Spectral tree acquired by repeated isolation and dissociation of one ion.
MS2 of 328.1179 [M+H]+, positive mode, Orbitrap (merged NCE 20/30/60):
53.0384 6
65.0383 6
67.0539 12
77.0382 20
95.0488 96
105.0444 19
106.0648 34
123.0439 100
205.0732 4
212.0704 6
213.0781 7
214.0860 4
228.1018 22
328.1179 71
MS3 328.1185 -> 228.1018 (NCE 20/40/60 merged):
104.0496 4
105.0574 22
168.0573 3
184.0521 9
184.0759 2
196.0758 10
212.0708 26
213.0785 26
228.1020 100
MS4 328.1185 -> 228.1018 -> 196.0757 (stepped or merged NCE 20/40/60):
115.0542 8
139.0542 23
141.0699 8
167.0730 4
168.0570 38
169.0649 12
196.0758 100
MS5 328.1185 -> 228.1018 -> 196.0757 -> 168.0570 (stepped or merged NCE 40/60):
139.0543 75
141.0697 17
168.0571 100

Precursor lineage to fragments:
C18H18NO5+ -(C4H4O3)-> C14H14NO2+ -(CH4O)-> C13H10NO+ -(CH2N)-> C12H8O+
{"formula": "C18H17NO5", "class": "Benzene and substituted derivatives / Diphenylethers", "smiles": "c1cc(Oc2ccccc2OC)ccc1N1CC(C(=O)O)CC1=O"}
